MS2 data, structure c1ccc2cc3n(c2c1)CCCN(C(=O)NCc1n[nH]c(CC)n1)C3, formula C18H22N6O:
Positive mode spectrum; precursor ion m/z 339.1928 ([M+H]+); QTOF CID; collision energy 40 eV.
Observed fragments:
abundant (above 30% of base peak)	144.0815 [C10H10N+]
less abundant (5-30%)	110.0723 [C5H8N3+] / 153.0780 [C6H9N4O+] / 170.0973 [C12H12N+] / 213.1033 [C13H13N2O+]
